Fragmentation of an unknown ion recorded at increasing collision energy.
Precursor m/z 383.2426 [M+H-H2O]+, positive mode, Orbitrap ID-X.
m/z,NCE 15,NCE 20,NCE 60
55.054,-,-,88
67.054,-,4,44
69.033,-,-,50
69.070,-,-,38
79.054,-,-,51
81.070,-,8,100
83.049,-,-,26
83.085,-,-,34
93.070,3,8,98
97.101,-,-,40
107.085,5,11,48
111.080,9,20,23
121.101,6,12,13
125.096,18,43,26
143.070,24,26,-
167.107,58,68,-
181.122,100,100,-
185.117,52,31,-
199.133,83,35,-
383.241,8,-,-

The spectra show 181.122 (C11H17O2+) as the strongest signal at low energy, with 81.070 (C6H9+) taking its place at high energy.
Q: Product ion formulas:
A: 199.133 C11H19O3+, 185.117 C10H17O3+, 181.122 C11H17O2+, 167.107 C10H15O2+, 143.070 C7H11O3+, 125.096 C8H13O+, 121.101 C9H13+, 111.080 C7H11O+
Q: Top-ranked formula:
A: C21H36O7
Q: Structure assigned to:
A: Bonactin
Q: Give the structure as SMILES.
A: CCC(O)CC1CCC(C(C)C(=O)OC(C)CC2CCC(C(C)C(=O)O)O2)O1
Q: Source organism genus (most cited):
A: Streptomyces
